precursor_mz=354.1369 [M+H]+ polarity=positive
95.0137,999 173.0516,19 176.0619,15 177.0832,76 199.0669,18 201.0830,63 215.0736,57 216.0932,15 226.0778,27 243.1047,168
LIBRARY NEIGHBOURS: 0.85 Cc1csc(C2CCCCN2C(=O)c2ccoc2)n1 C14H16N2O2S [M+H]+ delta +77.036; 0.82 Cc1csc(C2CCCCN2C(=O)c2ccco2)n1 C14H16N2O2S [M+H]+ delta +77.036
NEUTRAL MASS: 353.1288
CANDIDATE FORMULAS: C18H16FN5O2 (+2.3 ppm), C8H23ClF2N7O2P (-3.2 ppm), C13H16F5N5O (+6.0 ppm); 72 CHNOPSFCl formulas within 10 ppm
FORMULA: C18H16FN5O2
SMILES: N#Cc1c(CCCNC(=O)c2ccoc2)nn(-c2ccc(F)cc2)c1N
INSTRUMENT: Bruker timsTOF Pro 2
COLLISION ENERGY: 40 eV
CCS: 185.8
